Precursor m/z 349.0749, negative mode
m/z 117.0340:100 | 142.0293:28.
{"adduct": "[M+Cl]-", "candidate_formulas": "C20H14N2O2 (-0.1 ppm), C12H24ClFN2S2 (+0.5 ppm), C12H18N4O4S (+2.0 ppm); 28 CHNOPSFCl formulas within 5 ppm", "formula": "C20H14N2O2", "rdbe": "15", "groups": "amide, benzene ring, furan", "smiles": "O=C(NN=Cc1cccc2ccccc12)c1cc2ccccc2o1", "instrument": "Orbitrap ID-X", "collision_energy": "NCE 60"}
